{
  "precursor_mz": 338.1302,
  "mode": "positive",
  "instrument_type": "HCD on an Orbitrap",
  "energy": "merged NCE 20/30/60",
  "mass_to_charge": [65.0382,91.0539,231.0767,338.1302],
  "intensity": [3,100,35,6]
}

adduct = [M+H]+
formula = C19H16FN3O2
fragments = 91.0539 C7H7+
groups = amide; benzene ring; aryl fluoride
smiles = CN(C(=O)c1ccc(=O)n(Cc2ccccc2)n1)c1ccc(F)cc1
